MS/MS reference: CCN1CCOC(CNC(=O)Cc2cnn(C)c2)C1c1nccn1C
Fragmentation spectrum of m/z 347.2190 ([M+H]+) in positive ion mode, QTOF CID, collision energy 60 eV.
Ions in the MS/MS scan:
83.0604 53 C4H7N2+
98.0604 247 C5H8NO+
107.0607 31 C6H7N2+
126.0919 999 C7H12NO+
134.0720 32 C7H8N3+
Ion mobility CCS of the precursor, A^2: 178.9
